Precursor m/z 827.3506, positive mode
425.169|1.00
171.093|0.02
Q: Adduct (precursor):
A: [2M+Na]+
Q: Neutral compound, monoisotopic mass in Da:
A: 402.1804
Q: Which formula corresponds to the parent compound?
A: C22H22N6O2
Q: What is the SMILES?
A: CN(Cc1cnn(Cc2ccccc2)c1)C(=O)CCc1nc(-c2ccccn2)no1
Q: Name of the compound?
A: N-[(1-benzyl-1H-pyrazol-4-yl)methyl]-N-methyl-3-[3-(pyridin-2-yl)-1,2,4-oxadiazol-5-yl]propanamide
Q: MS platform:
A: Bruker timsTOF Pro 2
Q: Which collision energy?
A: 20/40/60 eV combined
Q: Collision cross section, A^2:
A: 273.1
